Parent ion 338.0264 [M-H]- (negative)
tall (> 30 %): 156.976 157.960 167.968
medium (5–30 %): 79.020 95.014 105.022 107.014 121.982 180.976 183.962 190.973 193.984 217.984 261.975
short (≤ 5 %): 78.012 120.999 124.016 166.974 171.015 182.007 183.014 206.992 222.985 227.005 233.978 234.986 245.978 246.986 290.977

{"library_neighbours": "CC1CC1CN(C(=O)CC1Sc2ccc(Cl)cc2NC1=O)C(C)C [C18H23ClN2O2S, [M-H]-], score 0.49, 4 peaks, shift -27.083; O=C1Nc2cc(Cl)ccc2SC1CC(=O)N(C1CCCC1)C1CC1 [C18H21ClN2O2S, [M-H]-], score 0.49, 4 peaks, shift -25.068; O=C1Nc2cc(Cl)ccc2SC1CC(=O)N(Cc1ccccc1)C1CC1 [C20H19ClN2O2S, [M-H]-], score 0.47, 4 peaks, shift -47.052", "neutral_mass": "339.0332", "formula": "C15H14ClNO4S", "smiles": "O=C(Cc1occc1C(=O)Nc1ccc(SC)c(Cl)c1)OC", "name": "methyl 2-(3-{[3-chloro-4-(methylsulfanyl)phenyl]carbamoyl}furan-2-yl)acetate", "instrument": "Bruker timsTOF Pro 2", "collision_energy": "60 eV", "ccs": "177.8"}
